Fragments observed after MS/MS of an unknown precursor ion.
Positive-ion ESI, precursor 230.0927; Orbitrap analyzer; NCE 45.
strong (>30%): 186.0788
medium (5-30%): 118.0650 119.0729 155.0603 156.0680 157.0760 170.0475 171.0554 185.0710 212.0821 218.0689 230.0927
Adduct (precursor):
[M+H]+
Neutral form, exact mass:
229.0851
Looking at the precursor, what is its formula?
C12H12N3O2+
What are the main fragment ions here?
212.0821 C12H10N3O+; 186.0788 C11H10N2O+; 155.0603 C10H7N2+
Assignment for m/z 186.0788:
C11H10N2O+
Neutral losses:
H2O (water) to 212.0821
Empirical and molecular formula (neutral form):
C12H11N3O2
What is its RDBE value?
9
Name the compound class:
Pyridines and derivatives
Biosynthetic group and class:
Alkaloids > Nicotinic acid alkaloids > Pyridine alkaloids
Substructure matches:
methoxy; pyridine
Report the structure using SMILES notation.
COc1cc(C=NO)nc(-c2ccccn2)c1
Name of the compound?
(E)-4-Methoxy(2,2'-bipyridine)-6-carboxaldehyde oxime
